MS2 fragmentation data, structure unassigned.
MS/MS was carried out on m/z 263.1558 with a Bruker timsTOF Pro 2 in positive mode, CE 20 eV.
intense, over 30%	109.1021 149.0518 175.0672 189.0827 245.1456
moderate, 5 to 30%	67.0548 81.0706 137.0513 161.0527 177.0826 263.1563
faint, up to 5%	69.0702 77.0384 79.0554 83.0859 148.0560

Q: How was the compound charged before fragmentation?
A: [M+H]+
Q: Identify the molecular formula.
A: C15H19FN2O
Q: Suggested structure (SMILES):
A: c1(C#N)ccc(NCC2(C(O)C(C)C)CC2)c(F)c1
